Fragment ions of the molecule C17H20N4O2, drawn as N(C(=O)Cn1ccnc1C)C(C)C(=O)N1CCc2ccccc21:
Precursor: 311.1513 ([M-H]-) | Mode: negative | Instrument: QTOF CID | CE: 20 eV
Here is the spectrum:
81.0457:86[C4H5N2-] 110.0252:26[C5H4NO2-] 116.0508:7[C8H6N-] 118.0665:42[C8H8N-] 148.0881:62[C8H10N3-] 189.1031:11[C11H13N2O-] 192.0782:50[C9H10N3O2-] 215.0832:4[C12H11N2O2-] 311.1515:100[C17H19N4O2-]
Collision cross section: 174.6
